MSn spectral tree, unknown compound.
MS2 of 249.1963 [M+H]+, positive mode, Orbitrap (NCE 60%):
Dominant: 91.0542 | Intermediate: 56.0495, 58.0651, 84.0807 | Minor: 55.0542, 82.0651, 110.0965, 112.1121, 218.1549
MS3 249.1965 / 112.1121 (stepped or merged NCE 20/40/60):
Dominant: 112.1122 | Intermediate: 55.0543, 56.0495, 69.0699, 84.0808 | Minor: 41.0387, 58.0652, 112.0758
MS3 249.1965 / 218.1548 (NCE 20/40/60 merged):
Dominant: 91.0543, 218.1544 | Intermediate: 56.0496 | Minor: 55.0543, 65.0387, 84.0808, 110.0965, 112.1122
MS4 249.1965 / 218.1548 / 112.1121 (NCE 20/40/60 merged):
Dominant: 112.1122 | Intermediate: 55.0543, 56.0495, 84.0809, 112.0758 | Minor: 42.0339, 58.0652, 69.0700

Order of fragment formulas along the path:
C15H25N2O+, minus C8H11NO gives C7H14N+
C15H25N2O+, minus CH5N gives C14H20NO+, minus C7H6O gives C7H14N+
1. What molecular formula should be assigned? C15H24N2O
2. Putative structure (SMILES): CNCCN1CCC(OCc2ccccc2)CC1
